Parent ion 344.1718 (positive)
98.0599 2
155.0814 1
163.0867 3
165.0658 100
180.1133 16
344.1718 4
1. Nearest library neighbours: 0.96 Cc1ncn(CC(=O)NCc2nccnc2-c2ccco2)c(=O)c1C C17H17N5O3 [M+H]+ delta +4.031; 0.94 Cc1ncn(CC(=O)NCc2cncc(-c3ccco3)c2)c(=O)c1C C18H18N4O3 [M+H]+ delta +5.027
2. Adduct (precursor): [M+H]+
3. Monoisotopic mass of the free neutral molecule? 343.1644
4. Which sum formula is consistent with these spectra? C17H21N5O3
5. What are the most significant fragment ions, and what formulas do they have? 180.1133 C9H14N3O+, 165.0658 C8H9N2O2+, 163.0867 C9H11N2O+
6. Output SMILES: c1(=O)c(C)c(C)ncn1CC(=O)NCCn1nc(C2CC2)ccc1=O
7. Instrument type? Orbitrap ID-X
8. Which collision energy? NCE 20%
